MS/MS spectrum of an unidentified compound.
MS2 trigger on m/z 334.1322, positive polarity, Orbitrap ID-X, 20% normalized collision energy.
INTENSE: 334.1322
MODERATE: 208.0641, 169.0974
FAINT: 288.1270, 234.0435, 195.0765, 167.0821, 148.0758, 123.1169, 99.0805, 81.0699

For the [M+H]+ case the neutral comes to 334.1322 - 1.0073 = 333.1249 Da.
Considering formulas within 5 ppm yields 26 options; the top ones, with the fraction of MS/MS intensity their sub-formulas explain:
C12H17F2N5O4 +0.2 ppm, 100%
C13H21FN3O4P -1.3 ppm, 93%
C17H20ClN3O2 +1.6 ppm, 100%
C16H20N3O3P +2.1 ppm, 100%
C15H16FN5O3 +3.6 ppm, 100%
In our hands C17H20ClN3O2 and C12H17F2N5O4 covered the product ions equally; we went with C17H20ClN3O2 (+1.6 ppm, RDBE 9).
Which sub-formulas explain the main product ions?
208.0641 C10H11ClN3+, loss of C7H10O2
81.0699 C6H9+, loss of C11H12ClN3O2
Matched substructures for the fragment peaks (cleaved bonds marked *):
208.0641 *Nc1cc(C)nn1-c1ccc(Cl)cc1
So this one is N-[1-(4-chlorophenyl)-3-methyl-1H-pyrazol-5-yl]-5,5-dimethyloxolane-2-carboxamide, C17H20ClN3O2, with SMILES Cc1cc(NC(=O)C2CCC(C)(C)O2)n(-c2ccc(Cl)cc2)n1.
